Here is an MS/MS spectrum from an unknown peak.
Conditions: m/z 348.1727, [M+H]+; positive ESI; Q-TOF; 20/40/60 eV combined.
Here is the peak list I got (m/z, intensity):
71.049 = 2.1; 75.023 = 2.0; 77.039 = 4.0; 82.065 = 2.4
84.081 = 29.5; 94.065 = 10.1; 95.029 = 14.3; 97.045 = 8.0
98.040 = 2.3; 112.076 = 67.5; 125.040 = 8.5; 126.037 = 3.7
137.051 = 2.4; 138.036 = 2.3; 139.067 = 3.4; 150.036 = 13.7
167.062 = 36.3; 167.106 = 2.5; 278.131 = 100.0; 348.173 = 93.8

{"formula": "C18H22FN3O3", "groups": "amide; benzene ring; piperidine; aryl fluoride", "smiles": "CC(C)C(=O)N1CCC(c2nc(COc3ccc(F)cc3)no2)CC1"}
